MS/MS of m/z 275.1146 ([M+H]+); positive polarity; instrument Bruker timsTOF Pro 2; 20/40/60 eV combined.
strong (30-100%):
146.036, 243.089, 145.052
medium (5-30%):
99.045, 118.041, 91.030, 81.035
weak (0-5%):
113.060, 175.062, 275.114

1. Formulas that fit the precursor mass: C6H20ClN6O2P (-0.2 ppm), C13H14N4O3 (+2.7 ppm), C8H15ClN8O (+5.8 ppm), C10H20F2O4S (+8.3 ppm); 26 CHNOPSFCl formulas within 10 ppm
2. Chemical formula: C13H14N4O3
3. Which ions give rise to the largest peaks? 243.089 C12H11N4O2+; 175.062 C8H7N4O+; 146.036 C7H4N3O+; 145.052 C7H5N4+; 118.041 C6H4N3+; 113.060 C6H9O2+; 99.045 C5H7O2+; 81.035 C5H5O+
4. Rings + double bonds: 9
5. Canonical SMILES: COC(=O)C1(CNC(=O)c2cc3ncccn3n2)CC1
